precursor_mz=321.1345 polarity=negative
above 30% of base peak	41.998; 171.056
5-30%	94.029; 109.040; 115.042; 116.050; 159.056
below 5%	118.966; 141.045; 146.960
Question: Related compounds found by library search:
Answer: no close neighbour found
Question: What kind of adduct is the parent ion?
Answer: [M-H]-
Question: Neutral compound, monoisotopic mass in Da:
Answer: 322.1430
Question: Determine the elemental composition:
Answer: C18H18N4O2
Question: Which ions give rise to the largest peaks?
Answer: 171.056 C10H7N2O-; 159.056 C9H7N2O-; 116.050 C8H6N-; 109.040 C5H5N2O-; 41.998 CNO-
Question: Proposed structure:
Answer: Cc1ccc(=O)n(CC2CN(C(=O)c3ccc4cc[nH]c4c3)C2)n1
Question: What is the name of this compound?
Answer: 2-{[1-(1H-indole-6-carbonyl)azetidin-3-yl]methyl}-6-methyl-2,3-dihydropyridazin-3-one
Question: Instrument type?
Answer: Orbitrap ID-X
Question: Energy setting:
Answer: NCE 60%
